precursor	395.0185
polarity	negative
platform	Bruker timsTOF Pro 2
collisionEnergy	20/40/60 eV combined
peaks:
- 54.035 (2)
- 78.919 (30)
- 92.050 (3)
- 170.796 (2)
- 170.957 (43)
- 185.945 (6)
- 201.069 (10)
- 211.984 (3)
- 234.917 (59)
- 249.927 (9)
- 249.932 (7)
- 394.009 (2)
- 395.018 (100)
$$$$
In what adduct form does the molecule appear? [M-H]-
Proposed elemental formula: C15H17BrN4O2S
SMILES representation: c1cnccc1CC1CCN(S(=O)(=O)c2cc(Br)cnc2N)C1
